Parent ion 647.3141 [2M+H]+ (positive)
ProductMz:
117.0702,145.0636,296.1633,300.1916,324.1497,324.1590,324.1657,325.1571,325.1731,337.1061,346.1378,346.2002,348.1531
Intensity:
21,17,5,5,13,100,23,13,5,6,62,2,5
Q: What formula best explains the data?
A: C20H21NO3
Q: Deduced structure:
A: c1ccccc1C1(C(=O)N(C)CC2COc3ccccc3O2)CC1
Q: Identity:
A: N-[(2,3-dihydro-1,4-benzodioxin-2-yl)methyl]-N-methyl-1-phenylcyclopropane-1-carboxamide
Q: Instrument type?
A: Bruker timsTOF Pro 2
Q: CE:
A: 40 eV
Q: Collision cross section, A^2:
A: 243.6
